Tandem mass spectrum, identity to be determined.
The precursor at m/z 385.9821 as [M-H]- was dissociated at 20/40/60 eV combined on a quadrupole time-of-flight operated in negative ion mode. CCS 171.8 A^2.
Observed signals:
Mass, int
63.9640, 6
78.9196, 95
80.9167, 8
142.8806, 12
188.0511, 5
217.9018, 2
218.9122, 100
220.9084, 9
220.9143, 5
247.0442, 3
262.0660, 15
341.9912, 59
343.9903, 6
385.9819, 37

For [M-H]- the neutral molecule weighs 385.9821 + 1.0073 = 386.9894.
Allowing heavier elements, C13H14BrN3O4S fits at +1.4 ppm (RDBE 8).
Breaking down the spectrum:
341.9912 C12H13BrN3O2S-, loss of carbon dioxide (CO2)
262.0660 C12H12N3O2S-, loss of CHBrO2
218.9122 C6H4BrO2S-, loss of C7H9N3O2
188.0511 C6H10N3O2S-, loss of C7H3BrO2
78.9196 Br-, loss of C13H13N3O4S; bromide
63.9640 O2S-, loss of C13H13BrN3O2
Likely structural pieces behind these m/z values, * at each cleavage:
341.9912 *c1ccc(Br)c(S(=O)(=O)Nc2c(C)nn(C)c2C)c1
262.0660 *c1ccc(*)c(S(=O)(=O)Nc2c(C)nn(C)c2C)c1
218.9122 *c1ccc(Br)c(S(*)(=O)=O)c1
188.0511 *S(=O)(=O)Nc1c(C)nn(C)c1C
Final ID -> c1(S(=O)(=O)Nc2c(C)nn(C)c2C)cc(C(=O)O)ccc1Br | C13H14BrN3O4S
